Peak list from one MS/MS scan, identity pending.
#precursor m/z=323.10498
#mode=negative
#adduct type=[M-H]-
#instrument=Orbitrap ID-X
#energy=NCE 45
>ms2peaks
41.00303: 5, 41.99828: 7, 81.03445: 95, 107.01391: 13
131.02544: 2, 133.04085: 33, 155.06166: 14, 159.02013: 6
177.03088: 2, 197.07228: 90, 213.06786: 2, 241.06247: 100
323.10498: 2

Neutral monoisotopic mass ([M-H]-): 323.10498 + 1.0073 = 324.1123 Da
Entry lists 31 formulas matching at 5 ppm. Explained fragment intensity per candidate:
C9H21N6O3PS -3.4 ppm, 98%
C9H18FN6O4P +3.5 ppm, 98%
C18H16N2O4 +3.9 ppm, 100%
Formula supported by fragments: C18H16N2O4, +3.9 ppm, RDBE 12.
Fragment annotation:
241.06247 C13H9N2O3-, loss of C5H6O
197.07228 C12H9N2O-, loss of C6H6O3
159.02013 C8H3N2O2-, loss of C10H12O2
155.06166 C10H7N2-, loss of C8H8O4
133.04085 C7H5N2O-, loss of C11H10O3
107.01391 C6H3O2-, loss of C12H12N2O2
81.03445 C5H5O-, loss of C13H10N2O3
41.99828 CNO-, loss of C17H15NO3; cyanate
Everything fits c1(C(=O)Nc2ccccc2NC(=O)c2ccc(C)o2)ccc(C)o1, a C18H16N2O4 molecule.
